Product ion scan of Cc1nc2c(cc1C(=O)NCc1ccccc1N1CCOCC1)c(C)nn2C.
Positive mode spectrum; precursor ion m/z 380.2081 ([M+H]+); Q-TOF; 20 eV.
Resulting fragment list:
m/z  Relative  label
164.1077  25  C10H14NO+
176.1079  53  C11H14NO+
188.0824  63  C10H10N3O+
217.1092  2  C11H13N4O+
380.2093  100  C21H26N5O2+
